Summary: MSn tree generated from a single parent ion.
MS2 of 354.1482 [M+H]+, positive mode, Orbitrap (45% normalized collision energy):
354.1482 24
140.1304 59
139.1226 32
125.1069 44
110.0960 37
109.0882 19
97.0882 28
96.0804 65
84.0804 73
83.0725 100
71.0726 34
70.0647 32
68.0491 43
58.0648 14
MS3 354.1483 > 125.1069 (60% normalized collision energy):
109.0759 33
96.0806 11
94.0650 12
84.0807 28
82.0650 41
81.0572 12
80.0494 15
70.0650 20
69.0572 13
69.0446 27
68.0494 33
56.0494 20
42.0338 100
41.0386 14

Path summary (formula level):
C16H24N3O4S+ -(C9H11NO4S)-> C7H13N2+
1. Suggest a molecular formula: C16H23N3O4S
2. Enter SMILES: Cc1cc([N+](=O)[O-])c(C)c(S(=O)(=O)N(C)C2CN3CCC2CC3)c1
